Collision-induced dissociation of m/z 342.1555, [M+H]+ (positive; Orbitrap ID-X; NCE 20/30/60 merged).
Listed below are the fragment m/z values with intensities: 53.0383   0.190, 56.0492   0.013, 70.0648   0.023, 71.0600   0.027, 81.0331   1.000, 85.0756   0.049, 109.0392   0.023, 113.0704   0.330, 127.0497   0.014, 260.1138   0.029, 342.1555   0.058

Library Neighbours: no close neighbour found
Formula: C17H19N5O3
Groups: amide, tertiary amine, piperazine, furan, pyrazole
Smiles: Cn1ccc(-c2cc(C(=O)N3CCN(Cc4ccco4)CC3)no2)n1
